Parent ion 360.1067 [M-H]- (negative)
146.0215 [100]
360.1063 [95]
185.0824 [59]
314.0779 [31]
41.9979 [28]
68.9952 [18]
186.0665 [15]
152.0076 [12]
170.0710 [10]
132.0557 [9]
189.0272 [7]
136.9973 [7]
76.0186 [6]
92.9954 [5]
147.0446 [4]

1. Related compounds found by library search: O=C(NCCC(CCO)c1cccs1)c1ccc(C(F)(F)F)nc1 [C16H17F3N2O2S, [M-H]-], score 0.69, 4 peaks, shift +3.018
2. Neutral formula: C17H14F3N5O
3. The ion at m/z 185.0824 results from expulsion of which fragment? C7H4F3NO
4. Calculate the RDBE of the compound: 12
5. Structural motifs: amide; pyridine; pyrazole; pyrimidine; trifluoromethyl
6. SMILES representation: Cc1cc2ncc3c(n2n1)CCN(C(=O)c1ccc(C(F)(F)F)nc1)C3
7. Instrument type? Orbitrap ID-X, MSn scans merged into one pseudo-MS2
8. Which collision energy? NCE 20/40/45/60 merged
